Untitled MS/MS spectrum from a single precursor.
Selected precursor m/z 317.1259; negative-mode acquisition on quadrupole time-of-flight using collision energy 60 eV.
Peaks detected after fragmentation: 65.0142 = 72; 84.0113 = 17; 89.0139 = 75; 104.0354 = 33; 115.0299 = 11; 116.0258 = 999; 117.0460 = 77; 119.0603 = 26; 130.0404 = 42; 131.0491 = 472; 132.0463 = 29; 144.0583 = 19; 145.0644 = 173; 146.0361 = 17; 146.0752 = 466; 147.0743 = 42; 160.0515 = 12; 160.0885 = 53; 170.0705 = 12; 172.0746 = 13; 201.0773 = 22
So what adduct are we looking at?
[M-H]-
Best-matching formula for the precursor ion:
C15H17N4O4-
Note: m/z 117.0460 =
C7H5N2-
m/z 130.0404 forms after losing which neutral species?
C8H13NO4
Give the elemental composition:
C15H18N4O4
What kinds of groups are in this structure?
carboxylic acid; amide; pyridine; morpholine; pyrazole
Structure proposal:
Cc1cc(C(=O)N2CCOCC2CC(=O)O)c2cnn(C)c2n1
